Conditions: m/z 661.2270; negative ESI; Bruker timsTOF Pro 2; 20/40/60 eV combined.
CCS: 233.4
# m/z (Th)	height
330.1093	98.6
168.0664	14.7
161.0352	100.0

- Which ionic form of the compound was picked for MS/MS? [2M-H]-
- Top-ranked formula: C16H17N3O5
- Parent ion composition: C32H33N6O10-
- Groups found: carboxylic acid; amide; benzene ring; pyrrolidine; pyrimidine
- Please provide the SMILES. O=C(O)C1CCN(C(=O)CCn2c(=O)[nH]c(=O)c3ccccc32)C1
